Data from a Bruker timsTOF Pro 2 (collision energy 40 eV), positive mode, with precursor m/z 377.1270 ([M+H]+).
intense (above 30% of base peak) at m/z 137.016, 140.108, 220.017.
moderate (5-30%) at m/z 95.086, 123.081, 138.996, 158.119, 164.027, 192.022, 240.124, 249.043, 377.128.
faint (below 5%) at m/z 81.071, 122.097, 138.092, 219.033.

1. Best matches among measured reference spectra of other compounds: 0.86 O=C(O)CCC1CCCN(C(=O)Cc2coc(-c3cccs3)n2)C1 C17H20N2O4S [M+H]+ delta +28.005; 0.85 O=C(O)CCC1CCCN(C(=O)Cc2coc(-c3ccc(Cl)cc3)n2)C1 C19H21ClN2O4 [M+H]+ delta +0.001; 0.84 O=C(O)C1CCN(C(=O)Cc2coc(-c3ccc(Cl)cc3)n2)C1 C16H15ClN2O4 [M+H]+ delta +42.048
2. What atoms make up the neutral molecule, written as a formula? C19H21ClN2O4
3. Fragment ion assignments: 249.043 C12H10ClN2O2+, 220.017 C11H7ClNO2+, 192.022 C10H7ClNO+, 164.027 C9H7ClN+, 158.119 C8H16NO2+, 140.108 C8H14NO+, 123.081 C8H11O+, 95.086 C7H11+
4. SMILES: O=C(O)CCC1CCCCN1C(=O)Cc1coc(-c2ccc(Cl)cc2)n1
